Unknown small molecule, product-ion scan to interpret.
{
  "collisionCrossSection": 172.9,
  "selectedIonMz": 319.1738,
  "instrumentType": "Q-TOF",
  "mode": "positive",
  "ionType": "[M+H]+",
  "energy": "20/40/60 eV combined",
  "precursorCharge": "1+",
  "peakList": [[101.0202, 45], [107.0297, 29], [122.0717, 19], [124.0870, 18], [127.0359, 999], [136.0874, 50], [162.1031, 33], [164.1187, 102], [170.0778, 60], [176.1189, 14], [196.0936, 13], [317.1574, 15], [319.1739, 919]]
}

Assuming [M+H]+, subtracting the adduct gives 319.1738 - 1.0073 = 318.1665 Da for the neutral.
Mass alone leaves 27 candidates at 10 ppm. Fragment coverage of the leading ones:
C14H21F3N4O -0.7 ppm, 99%
C12H26N6S2 +1.5 ppm, 85%
C17H20F2N4 +2.9 ppm, 99%
C14H24F2N4S -7.7 ppm, 99%
Tie-break: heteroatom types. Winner C17H20F2N4 (+2.9 ppm, RDBE 9); runner-up C14H21F3N4O needs more element kinds.
Main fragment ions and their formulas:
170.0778 C9H10F2N+, loss of C8H11N3
164.1187 C9H14N3+, loss of C8H7F2N
162.1031 C9H12N3+, loss of C8H9F2N
136.0874 C7H10N3+, loss of C10H11F2N
127.0359 C7H5F2+, loss of C10H16N4
Suggested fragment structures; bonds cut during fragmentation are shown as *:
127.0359 *Cc1ccc(F)c(F)c1
Record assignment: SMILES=Fc1ccc(CN2CCCC(c3nncn3C3CC3)C2)cc1F; formula=C17H20F2N4
